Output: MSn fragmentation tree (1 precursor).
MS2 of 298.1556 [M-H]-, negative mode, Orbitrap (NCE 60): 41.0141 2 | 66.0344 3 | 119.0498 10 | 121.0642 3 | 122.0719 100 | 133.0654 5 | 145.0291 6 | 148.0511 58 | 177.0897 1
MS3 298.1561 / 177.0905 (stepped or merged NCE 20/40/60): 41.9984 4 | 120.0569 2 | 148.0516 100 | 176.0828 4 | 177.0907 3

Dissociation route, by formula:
C17H20N3O2-, minus C8H9O gives C9H11N3O-
FORMULA: C17H21N3O2
SMILES: c1cc(OC)ccc1CC(C)C(=O)Nc1cc(C2CC2)[nH]n1
